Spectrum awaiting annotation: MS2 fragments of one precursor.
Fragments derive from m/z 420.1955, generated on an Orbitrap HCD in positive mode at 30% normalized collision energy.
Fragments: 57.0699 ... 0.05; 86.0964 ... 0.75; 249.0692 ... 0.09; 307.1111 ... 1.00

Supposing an [M+H]+ ion, M works out to 420.1955 - 1.0073 = 419.1882 Da.
Candidate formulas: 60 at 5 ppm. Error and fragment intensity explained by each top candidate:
C19H23F2N7O2 +0.2 ppm, 100%
C21H26F5NO2 -0.3 ppm, 100%
C29H25NO2 -0.7 ppm, 100%
C21H29N3O4S +0.8 ppm, 100%
C13H25N9O7 +1.3 ppm, 100%
NOTE: C21H29N3O4S and C29H25NO2 tie on coverage -> reporting C21H29N3O4S (+0.8 ppm, RDBE 9)
Explained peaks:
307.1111 C15H19N2O3S+, loss of C6H11NO
249.0692 C12H13N2O2S+, loss of C9H17NO2
86.0964 C5H12N+, loss of C16H18N2O4S
57.0699 C4H9+, loss of C17H21N3O4S; butyl cation
ID: CCOC(=O)c1sc2nc3c(cc2c1NC(=O)CNCC(C)C)COC(C)(C)C3  FORMULA: C21H29N3O4S
